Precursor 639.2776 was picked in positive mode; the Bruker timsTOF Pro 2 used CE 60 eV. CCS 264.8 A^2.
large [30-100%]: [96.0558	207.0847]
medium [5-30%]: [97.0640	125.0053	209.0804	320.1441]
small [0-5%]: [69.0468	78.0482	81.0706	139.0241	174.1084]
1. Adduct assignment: [2M+H]+
2. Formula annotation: C16H21N3O2S
3. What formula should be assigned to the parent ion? C32H43N6O4S2+
4. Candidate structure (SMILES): Cn1ncc(CS(=O)(=O)c2ccc(C3CCCCC3)cc2)n1
